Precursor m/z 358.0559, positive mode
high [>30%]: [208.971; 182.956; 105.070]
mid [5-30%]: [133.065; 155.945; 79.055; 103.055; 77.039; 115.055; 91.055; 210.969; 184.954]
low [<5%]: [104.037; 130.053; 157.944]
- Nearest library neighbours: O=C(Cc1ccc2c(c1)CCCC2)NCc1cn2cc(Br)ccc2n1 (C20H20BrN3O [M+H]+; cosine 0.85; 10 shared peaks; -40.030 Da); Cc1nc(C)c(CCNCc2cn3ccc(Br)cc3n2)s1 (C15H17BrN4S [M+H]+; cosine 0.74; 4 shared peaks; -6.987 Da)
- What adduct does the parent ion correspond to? [M+H]+
- Identify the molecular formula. C17H16BrN3O
- Assign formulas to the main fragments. 208.971 C8H6BrN2+; 133.065 C9H9O+; 115.055 C9H7+; 105.070 C8H9+; 103.055 C8H7+; 91.055 C7H7+; 79.055 C6H7+; 77.039 C6H5+
- Any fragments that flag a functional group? 91.055 = benzyl/tropylium, 77.039 = phenyl
- Structural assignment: N(Cc1cn2ccc(Br)cc2n1)C1c2ccccc2CC1O
- Instrument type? Bruker timsTOF Pro 2
- CE: 60 eV
- Collision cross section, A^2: 176.8
